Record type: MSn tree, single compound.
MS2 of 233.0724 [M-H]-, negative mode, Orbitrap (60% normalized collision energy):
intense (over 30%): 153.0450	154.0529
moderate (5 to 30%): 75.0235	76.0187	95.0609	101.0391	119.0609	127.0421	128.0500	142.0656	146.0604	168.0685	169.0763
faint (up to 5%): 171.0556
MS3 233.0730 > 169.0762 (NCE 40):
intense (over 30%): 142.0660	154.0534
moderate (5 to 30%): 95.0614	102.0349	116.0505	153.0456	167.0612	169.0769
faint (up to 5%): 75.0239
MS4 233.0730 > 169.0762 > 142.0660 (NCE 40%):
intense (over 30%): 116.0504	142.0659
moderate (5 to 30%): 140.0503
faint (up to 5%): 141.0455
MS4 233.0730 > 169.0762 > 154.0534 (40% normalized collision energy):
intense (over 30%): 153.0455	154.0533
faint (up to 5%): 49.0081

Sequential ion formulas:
C12H10FN2O2- -(CHFO2)-> C11H9N2- -(CHN)-> C10H8N-
C12H10FN2O2- -(CHFO2)-> C11H9N2- -(CH3)-> C10H6N2-
formula: C12H11FN2O2
name: 4-(3,5-dimethyl-1H-pyrazol-1-yl)-3-fluorobenzoic acid
smiles: Cc1cc(C)n(-c2ccc(C(=O)O)cc2F)n1
